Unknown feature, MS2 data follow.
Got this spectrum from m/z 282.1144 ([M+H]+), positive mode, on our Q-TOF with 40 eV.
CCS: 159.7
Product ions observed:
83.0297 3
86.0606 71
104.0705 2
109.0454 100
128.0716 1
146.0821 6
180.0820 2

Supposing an [M+H]+ ion, M works out to 282.1144 - 1.0073 = 281.1071 Da.
For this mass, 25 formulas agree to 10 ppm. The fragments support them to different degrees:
C7H16FN7O2S +0.4 ppm, 100%
C15H12FN5 -2.0 ppm, 99%
C14H16FNO4 +2.8 ppm, 100%
C8H17FN5O3P +6.5 ppm, 100%
C7H13F2N7O3 +8.3 ppm, 100%
C14H16FNO4 or C7H13F2N7O3? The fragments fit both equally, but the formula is C14H16FNO4 (+2.8 ppm, RDBE 7).
Main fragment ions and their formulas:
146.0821 C6H12NO3+, loss of C8H5FO
109.0454 C7H6F+, loss of C7H11NO4; fluorobenzyl
86.0606 C4H8NO+, loss of C10H9FO3
These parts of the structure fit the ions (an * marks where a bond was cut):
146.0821 *N1CCOCC1CC(=O)O
109.0454 *Cc1cccc(F)c1
86.0606 *C1COCCN1*
Formula C14H16FNO4 - structure O=C(O)CC1COCCN1C(=O)Cc1cccc(F)c1.
